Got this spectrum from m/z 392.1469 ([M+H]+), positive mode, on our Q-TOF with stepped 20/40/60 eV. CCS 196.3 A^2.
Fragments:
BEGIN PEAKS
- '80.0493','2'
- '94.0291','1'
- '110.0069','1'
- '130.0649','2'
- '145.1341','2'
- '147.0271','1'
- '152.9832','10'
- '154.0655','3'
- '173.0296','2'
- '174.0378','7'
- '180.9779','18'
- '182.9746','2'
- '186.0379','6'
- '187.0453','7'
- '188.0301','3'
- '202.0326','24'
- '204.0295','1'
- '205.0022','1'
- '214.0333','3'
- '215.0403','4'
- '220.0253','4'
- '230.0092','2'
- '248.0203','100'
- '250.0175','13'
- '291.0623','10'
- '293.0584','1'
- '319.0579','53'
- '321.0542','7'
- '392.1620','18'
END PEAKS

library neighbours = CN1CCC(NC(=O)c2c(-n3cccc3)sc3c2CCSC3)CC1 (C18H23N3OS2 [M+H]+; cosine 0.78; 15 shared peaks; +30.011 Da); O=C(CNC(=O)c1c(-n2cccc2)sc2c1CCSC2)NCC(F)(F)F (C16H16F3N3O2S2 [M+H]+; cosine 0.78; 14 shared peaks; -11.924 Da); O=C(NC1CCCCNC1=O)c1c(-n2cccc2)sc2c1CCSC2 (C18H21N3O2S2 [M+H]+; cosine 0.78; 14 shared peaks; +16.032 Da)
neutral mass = 391.1388
formula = C19H25N3O2S2
fragments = 319.0579 C15H15N2O2S2+, 248.0203 C12H10NOS2+, 202.0326 C11H8NOS+
smiles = CN(CC(=O)NC(C)(C)C)C(=O)c1c(-n2cccc2)sc2c1CCSC2
